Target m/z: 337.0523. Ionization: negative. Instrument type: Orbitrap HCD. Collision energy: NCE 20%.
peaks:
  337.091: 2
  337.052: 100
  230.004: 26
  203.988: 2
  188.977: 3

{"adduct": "[M-H]-", "candidate_formulas": "C7H18Cl2FN6O2P (+1.7 ppm), C11H12F6O5 (+2.0 ppm), C14H15ClN4O2S (-2.5 ppm); 59 CHNOPSFCl formulas within 5 ppm", "formula": "C14H15ClN4O2S", "groups": "sulfonamide; benzene ring; aryl chloride", "smiles": "N1(c2cnccn2)CC(NS(=O)(=O)c2ccc(C)c(Cl)c2)C1"}
